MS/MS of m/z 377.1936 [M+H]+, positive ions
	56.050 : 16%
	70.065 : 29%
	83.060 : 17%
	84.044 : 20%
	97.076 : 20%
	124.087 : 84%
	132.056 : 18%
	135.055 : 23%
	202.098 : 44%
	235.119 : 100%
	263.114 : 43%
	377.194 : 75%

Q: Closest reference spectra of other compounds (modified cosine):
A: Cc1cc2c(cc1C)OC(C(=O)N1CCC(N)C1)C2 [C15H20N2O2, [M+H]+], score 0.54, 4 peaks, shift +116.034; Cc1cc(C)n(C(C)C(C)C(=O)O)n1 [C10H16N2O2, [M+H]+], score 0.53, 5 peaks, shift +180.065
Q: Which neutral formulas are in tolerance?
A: C19H27F3O4 (+0.5 ppm), C25H28OS (+0.6 ppm), C17H24N6O4 (+1.1 ppm), C16H28F4O5 (-2.6 ppm), C19H31Cl2FN2 (+4.0 ppm); 36 CHNOPSFCl formulas within 5 ppm
Q: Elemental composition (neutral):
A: C17H24N6O4
Q: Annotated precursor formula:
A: C17H25N6O4+
Q: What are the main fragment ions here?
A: 263.114 C12H15N4O3+; 235.119 C11H15N4O2+; 202.098 C11H12N3O+; 135.055 C7H7N2O+; 124.087 C6H10N3+; 97.076 C5H9N2+; 84.044 C4H6NO+; 70.065 C4H8N+
Q: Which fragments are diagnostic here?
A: 70.065 = pyrrolinium (proline/pyrrolidine immonium)
Q: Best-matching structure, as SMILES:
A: Cn1cncc1CC(NC(=O)C1CCC(=O)N1)C(=O)N1CCCC1C(N)=O
Q: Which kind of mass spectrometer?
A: Orbitrap ID-X, MSn scans merged into one pseudo-MS2
Q: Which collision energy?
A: merged NCE 20/40/45/60
